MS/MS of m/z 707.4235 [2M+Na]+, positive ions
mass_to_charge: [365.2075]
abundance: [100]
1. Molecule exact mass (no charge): 342.2168
2. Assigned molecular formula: C18H26N6O
3. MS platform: Bruker timsTOF Pro 2
4. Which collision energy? stepped 20/40/60 eV
5. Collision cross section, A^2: 267.5
